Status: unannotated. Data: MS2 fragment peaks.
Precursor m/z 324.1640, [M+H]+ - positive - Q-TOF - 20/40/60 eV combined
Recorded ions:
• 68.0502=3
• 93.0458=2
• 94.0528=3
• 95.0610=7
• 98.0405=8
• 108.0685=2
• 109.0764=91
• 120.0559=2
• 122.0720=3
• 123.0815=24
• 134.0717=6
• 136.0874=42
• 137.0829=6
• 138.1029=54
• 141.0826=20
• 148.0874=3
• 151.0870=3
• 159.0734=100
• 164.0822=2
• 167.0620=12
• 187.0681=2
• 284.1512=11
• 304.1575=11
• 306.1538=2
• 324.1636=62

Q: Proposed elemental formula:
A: C15H19F2N5O
Q: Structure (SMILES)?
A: Cc1nn(C(F)F)c(C)c1CC(=O)Nc1cccnc1N(C)C
